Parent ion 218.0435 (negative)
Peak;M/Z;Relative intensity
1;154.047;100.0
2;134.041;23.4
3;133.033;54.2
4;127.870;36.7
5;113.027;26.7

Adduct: [M-H]-. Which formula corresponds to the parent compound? C9H8F3NO2. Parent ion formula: C9H7F3NO2-. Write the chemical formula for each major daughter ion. 154.047 C8H6F2N-, 133.033 C8H4FN-, 113.027 C8H3N-. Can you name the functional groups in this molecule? carboxylic acid; primary amine; benzene ring; trifluoromethyl. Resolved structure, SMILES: NC(C(=O)O)c1ccc(C(F)(F)F)cc1. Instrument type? Orbitrap ID-X, MSn scans merged into one pseudo-MS2. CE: stepped or merged NCE 20/30/40/60.
